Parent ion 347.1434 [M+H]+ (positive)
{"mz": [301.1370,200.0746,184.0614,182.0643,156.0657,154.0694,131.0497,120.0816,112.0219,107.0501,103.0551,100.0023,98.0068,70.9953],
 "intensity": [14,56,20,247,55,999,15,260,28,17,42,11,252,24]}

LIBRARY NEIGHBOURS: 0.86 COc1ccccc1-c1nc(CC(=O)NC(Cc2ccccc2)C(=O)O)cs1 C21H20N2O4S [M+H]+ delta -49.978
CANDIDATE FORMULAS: C11H28ClN4O2PS (+0.6 ppm), C23H19FO2 (-2.3 ppm), C18H22N2O3S (+2.9 ppm), C12H24F2N2O5S (-3.7 ppm), C19H15FN6 (+5.5 ppm); 79 CHNOPSFCl formulas within 10 ppm
FORMULA: C18H22N2O3S
DIAGNOSTIC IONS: 120.0816 = phenylalanine immonium
SMILES: CC(C)(C)c1nc(CC(=O)NC(Cc2ccccc2)C(=O)O)cs1
INSTRUMENT: Bruker timsTOF Pro 2
COLLISION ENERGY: 40 eV
CCS: 183.9
